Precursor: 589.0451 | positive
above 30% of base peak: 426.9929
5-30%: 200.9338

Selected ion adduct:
[M+Na]+
Chemical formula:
C15H24N2O17P2
Formula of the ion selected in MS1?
C15H24N2NaO17P2+
What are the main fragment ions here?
426.9929 C11H13N2O12P2+
Enter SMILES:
O=c1ccn(C2OC(COP(=O)(O)OP(=O)(O)OC3OC(CO)C(O)C(O)C3O)C(O)C2O)c(=O)[nH]1
Can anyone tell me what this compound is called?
UDP-D-glucose
MS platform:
Orbitrap ID-X
Energy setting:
20% (normalized)
